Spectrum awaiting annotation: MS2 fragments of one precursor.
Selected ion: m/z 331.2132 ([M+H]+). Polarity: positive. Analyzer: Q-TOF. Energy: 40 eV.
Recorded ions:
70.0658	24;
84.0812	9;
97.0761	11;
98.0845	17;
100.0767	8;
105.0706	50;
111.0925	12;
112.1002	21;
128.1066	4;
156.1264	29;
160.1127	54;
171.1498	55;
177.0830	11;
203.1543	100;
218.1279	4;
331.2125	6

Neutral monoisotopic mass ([M+H]+): 331.2132 - 1.0073 = 330.2059 Da
Accurate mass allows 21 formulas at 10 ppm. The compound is C18H26N4O2 (+1.1 ppm, 8 rings plus double bonds).
Explaining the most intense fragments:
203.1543 C13H19N2+, loss of C5H8N2O2
171.1498 C9H19N2O+, loss of C9H8N2O
160.1127 C11H14N+, loss of C7H13N3O2
156.1264 C8H16N2O+, loss of C10H11N2O
105.0706 C8H9+, loss of C10H18N4O2
Which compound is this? 4-{2-[4-(2-phenylethyl)piperazin-1-yl]acetyl}piperazin-2-one, C18H26N4O2, SMILES O=C1CN(C(=O)CN2CCN(CCc3ccccc3)CC2)CCN1.
